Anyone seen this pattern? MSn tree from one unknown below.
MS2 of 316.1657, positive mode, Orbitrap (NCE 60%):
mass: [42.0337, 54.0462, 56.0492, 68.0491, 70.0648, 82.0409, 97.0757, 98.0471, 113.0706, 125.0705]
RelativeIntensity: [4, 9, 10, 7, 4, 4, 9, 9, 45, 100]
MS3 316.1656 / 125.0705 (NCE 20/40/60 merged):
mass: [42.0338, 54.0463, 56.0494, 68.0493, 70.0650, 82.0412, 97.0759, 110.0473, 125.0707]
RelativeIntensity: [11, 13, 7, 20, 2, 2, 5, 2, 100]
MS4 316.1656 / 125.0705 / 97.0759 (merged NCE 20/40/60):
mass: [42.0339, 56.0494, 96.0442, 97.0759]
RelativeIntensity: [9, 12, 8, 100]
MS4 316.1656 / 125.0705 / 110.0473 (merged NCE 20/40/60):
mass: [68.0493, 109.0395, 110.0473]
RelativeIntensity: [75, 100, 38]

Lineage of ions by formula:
C17H22N3O3+, minus C11H13NO2 gives C6H9N2O+, minus CO gives C5H9N2+
C17H22N3O3+, minus C11H13NO2 gives C6H9N2O+, minus CH3 gives C5H6N2O+
1. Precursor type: [M+H]+
2. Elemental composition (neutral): C17H21N3O3
3. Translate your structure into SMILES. COc1nn(C)cc1CNC(=O)C1(c2ccccc2)CC(O)C1
